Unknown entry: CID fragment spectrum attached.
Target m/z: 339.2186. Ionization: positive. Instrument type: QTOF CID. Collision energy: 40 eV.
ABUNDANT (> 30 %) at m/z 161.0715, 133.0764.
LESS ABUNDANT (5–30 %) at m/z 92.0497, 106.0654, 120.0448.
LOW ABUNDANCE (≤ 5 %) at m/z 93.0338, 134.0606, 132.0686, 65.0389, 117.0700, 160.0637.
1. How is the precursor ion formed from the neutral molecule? [M+H]+
2. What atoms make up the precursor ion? C20H27N4O+
3. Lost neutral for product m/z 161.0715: C11H18N2
4. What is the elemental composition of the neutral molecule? C20H26N4O
5. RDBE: 10
6. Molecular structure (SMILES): Cc1ncc(C(=O)NC(C)C(c2ccccc2)N(C)C)c(C2CC2)n1
